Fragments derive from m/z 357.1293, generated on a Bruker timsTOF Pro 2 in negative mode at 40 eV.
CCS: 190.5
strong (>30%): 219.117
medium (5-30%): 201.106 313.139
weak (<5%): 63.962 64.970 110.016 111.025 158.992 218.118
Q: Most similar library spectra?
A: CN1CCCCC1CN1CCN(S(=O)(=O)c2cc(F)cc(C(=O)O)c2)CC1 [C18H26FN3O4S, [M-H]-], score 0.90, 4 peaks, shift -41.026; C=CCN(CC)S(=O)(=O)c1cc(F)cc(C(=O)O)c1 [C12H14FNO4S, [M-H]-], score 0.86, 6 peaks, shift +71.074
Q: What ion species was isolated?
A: [M-H]-
Q: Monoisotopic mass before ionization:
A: 358.1363
Q: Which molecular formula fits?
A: C16H23FN2O4S
Q: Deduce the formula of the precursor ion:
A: C16H22FN2O4S-
Q: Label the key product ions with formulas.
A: 313.139 C15H22FN2O2S-, 219.117 C9H19N2O2S-, 201.106 C9H17N2OS-
Q: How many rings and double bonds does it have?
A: 6
Q: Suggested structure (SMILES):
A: CC1(C)CCCN(CCNS(=O)(=O)c2cc(F)cc(C(=O)O)c2)C1
